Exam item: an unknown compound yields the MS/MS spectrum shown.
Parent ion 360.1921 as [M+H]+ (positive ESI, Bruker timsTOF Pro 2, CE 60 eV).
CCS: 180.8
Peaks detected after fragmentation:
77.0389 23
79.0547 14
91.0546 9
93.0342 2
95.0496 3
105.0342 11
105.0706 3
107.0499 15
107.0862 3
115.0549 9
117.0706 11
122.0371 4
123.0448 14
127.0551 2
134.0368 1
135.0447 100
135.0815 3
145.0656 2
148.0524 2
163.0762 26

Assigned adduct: [M+H]+. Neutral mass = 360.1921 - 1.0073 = 359.1848 Da.
Got 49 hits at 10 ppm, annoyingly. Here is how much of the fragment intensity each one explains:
C19H25N3O4 +0.9 ppm, 99%
C12H25N9O2S -1.0 ppm, 99%
C13H26N7O3P +3.8 ppm, 99%
Tied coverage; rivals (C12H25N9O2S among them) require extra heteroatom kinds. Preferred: C19H25N3O4, +0.9 ppm, RDBE 9.
Annotated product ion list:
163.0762 C10H11O2+, loss of C9H15N3O2
135.0447 C8H7O2+, loss of C11H19N3O2
107.0499 C7H7O+, loss of C12H19N3O3
79.0547 C6H7+, loss of C13H19N3O4
77.0389 C6H5+, loss of C13H21N3O4; phenyl
ID: Cc1noc(CC2(O)CCCN(Cc3cccc4c3OCCCO4)C2)n1  FORMULA: C19H25N3O4
